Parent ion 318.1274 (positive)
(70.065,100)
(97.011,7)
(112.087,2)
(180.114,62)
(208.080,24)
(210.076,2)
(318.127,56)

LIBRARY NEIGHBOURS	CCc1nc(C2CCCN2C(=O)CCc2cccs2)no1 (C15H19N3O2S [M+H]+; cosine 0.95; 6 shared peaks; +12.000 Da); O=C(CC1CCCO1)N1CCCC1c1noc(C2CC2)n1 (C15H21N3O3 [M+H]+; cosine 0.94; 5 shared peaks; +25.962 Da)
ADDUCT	[M+H]+
NEUTRAL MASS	317.1198
FORMULA	C16H19N3O2S
NAME	1-[2-(5-cyclopropyl-1,2,4-oxadiazol-3-yl)pyrrolidin-1-yl]-3-(thiophen-2-yl)propan-1-one
SMILES	O=C(CCc1cccs1)N1CCCC1c1noc(C2CC2)n1
INSTRUMENT	Bruker timsTOF Pro 2
COLLISION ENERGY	20 eV
CCS	166.5
